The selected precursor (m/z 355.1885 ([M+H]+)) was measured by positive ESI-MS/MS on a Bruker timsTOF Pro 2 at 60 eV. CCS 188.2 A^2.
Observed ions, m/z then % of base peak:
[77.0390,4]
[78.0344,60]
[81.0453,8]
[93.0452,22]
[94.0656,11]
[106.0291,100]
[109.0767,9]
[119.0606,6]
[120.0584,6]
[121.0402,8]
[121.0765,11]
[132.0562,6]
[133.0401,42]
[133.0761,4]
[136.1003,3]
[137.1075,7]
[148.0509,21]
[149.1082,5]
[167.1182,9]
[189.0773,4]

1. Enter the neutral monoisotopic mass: 354.1804
2. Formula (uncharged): C18H22N6O2
3. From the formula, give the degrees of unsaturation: 11
4. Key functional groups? pyridine; pyrazole
5. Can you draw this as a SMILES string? CCn1cc(C2OCCC2CNc2ncccc2-c2nc(C)no2)cn1
